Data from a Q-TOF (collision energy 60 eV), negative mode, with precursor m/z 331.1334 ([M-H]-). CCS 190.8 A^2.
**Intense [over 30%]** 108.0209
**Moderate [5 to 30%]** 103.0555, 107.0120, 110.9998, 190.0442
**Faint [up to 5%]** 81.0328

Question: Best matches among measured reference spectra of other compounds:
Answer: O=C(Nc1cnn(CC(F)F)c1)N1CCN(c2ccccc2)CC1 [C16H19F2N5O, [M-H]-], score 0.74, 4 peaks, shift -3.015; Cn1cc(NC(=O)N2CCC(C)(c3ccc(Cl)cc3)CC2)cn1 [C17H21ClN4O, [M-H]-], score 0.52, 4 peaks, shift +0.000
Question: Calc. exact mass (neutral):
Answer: 332.1404
Question: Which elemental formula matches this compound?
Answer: C17H21ClN4O
Question: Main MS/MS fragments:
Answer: 190.0442 C11H9ClN-, 110.9998 C6H4Cl-, 108.0209 C4H2N3O-, 103.0555 C8H7-, 81.0328 C5H5O-
Question: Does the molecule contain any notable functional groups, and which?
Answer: urea; benzene ring; piperidine; pyrazole; aryl chloride
Question: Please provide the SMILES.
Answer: CCn1cc(NC(=O)N2CCC(c3ccc(Cl)cc3)CC2)cn1
